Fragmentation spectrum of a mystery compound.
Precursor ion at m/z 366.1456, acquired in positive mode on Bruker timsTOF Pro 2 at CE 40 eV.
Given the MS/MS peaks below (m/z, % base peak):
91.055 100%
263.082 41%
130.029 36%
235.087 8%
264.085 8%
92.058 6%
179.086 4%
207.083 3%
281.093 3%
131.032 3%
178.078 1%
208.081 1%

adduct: [M+H]+
formula: C20H19N3O4
smiles: CC(CNC(=O)c1nn(Cc2ccccc2)c(=O)c2ccccc12)C(=O)O
